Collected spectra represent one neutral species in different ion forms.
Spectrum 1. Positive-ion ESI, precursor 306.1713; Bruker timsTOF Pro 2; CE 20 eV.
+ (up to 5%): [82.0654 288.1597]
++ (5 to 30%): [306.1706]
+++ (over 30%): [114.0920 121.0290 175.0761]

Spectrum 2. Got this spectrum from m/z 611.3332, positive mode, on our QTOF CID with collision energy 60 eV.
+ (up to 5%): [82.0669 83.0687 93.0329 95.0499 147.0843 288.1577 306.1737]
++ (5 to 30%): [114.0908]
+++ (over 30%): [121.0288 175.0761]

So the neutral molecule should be 305.1640 from 306.1713 as [M+H]+, 305.1630 from 611.3332 as [2M+H]+.
{"formula": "C17H23NO4", "fragments": "from the [M+H]+ precursor, 175.0761 C11H11O2+, 121.0290 C7H5O2+, 114.0920 C6H12NO+", "smiles": "COC1CC(CO)N(C(=O)c2ccc(OCC3CC3)cc2)C1"}
